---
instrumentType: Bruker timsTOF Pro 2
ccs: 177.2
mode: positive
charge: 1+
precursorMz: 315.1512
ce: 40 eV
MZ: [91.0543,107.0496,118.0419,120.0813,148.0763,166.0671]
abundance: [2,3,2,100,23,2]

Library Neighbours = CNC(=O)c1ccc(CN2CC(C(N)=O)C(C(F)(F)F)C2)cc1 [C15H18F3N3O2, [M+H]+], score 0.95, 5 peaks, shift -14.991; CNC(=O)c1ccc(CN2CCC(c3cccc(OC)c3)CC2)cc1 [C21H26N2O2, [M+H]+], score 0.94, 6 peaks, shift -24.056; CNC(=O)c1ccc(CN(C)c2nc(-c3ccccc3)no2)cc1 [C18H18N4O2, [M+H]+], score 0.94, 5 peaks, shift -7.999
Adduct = [M+H]+
Formula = C18H19FN2O2
Fragments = 120.0813 C8H10N+
Diagnostic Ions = 91.0543 = benzyl/tropylium
Smiles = C1COc2cccc(F)c2CN1Cc1ccc(C(=O)NC)cc1
